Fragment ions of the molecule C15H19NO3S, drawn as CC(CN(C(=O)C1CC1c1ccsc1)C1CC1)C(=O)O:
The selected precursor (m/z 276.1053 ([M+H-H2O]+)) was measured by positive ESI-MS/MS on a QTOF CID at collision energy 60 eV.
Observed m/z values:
77.0392 68
79.0545 100
89.0397 55
97.0113 24
107.0493 41
123.0265 88
133.0107 75
150.0145 28
Collision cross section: 162.8
